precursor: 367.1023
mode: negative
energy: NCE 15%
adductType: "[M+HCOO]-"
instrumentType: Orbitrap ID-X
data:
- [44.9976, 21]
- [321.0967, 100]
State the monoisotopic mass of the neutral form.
322.1041
Neutral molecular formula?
C15H13F3N4O
Neutral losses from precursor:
CH2O2 (formic acid from the adduct) to 321.0967
Tentative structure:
FC(F)(F)c1cccc(-c2ccc(CNc3n[nH]c(C)n3)o2)c1
